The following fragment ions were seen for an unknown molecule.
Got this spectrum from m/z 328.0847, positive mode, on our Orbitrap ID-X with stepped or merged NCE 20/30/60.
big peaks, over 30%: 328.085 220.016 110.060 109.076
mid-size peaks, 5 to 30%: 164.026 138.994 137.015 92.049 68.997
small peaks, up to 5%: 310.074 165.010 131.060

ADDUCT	[M+H]+
FORMULA	C17H14ClN3O2
SMILES	O=C(Cc1cc(-c2ccc(Cl)cc2)on1)NCc1ccccn1
